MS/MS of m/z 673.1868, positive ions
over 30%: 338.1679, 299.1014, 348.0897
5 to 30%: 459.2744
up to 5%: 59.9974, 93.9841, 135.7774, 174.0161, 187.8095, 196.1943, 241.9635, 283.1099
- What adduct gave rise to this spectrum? [2M+Na]+
- Give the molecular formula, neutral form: C15H19NO5S
- RDBE: 7
- What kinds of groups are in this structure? carboxylic acid, amide, sulfone, benzene ring
- Resolved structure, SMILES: Cc1ccc(NC(=O)CS(=O)(=O)C2CCCC2)cc1C(=O)O
- MS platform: Bruker timsTOF Pro 2
- CE: 20 eV
- Collision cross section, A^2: 238.3
